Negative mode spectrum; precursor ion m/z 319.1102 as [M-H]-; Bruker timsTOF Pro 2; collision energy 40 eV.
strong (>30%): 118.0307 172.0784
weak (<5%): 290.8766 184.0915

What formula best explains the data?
C16H17FN2O4
Precursor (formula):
C16H16FN2O4-
Tentative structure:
CCc1noc(CC)c1CC(=O)Nc1cc(C(=O)O)ccc1F
